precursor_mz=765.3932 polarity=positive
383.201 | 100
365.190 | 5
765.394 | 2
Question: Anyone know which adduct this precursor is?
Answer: [2M+H]+
Question: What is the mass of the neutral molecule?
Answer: 382.1926
Question: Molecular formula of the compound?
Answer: C19H30N2O4S
Question: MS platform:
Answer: Bruker timsTOF Pro 2
Question: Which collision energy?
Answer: 20 eV
Question: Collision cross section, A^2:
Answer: 281.7
